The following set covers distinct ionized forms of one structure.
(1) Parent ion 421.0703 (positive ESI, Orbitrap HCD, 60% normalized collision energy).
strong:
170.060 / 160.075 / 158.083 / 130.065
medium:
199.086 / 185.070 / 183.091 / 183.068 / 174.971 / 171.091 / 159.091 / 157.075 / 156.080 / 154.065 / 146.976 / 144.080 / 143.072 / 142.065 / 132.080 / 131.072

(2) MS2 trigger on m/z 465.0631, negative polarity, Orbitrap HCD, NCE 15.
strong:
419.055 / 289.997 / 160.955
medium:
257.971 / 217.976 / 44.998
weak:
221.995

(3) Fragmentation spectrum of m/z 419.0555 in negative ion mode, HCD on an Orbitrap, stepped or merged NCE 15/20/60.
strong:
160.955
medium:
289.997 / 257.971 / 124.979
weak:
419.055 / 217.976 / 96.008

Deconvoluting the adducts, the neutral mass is 420.0630 from 421.0703 as [M+H]+, 420.0649 from 465.0631 as [M+HCOO]-, 420.0628 from 419.0555 as [M-H]-.
{"formula": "C20H18Cl2N2O4", "fragments": "from the [M-H]- precursor, 289.997 C11H10Cl2NO4-; 257.971 C10H6Cl2NO3-; 160.955 C6H3Cl2O-; 124.979 C6H2ClO-", "smiles": "c1cccc2c(CC(NC(=O)COc3ccc(Cl)cc3Cl)C(=O)OC)c[nH]c12"}
